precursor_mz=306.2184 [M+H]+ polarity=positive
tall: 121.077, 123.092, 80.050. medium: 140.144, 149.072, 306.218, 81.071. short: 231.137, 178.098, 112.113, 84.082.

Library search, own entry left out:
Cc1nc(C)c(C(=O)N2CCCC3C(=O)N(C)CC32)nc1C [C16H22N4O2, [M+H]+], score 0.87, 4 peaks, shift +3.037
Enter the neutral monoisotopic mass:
305.2103
What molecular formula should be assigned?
C17H27N3O2
Exercise: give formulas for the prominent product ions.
149.072 C8H9N2O+; 140.144 C9H18N+; 123.092 C7H11N2+; 121.077 C7H9N2+; 80.050 C5H6N+
Tentative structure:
Cc1nc(C)c(C(=O)N2CCCC2(CO)CC(C)C)nc1C
Which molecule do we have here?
[2-(2-methylpropyl)-1-(3,5,6-trimethylpyrazine-2-carbonyl)pyrrolidin-2-yl]methanol
Instrument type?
Bruker timsTOF Pro 2
Which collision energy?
40 eV
Collision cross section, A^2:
177.2
